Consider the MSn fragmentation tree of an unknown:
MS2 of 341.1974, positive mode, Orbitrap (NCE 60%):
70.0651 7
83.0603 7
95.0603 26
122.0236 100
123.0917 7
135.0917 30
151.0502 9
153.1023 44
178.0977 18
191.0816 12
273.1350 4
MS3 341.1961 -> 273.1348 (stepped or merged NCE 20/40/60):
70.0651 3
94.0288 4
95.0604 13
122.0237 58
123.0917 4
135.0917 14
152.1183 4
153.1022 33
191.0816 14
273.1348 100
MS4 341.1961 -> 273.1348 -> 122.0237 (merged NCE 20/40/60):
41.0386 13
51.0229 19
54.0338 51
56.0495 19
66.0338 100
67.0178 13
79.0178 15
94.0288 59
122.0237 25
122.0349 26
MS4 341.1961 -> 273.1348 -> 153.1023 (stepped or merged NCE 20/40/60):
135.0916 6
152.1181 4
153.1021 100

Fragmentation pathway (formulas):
C19H25N4O2+ -(C5H8)-> C14H17N4O2+ -(C8H13N3)-> C6H4NO2+
1. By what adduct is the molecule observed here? [M+H]+
2. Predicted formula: C19H24N4O2
3. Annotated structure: c1nn(CC2CN(C(=O)c3ccc(OC4CCCC4)nc3)C2)cc1C
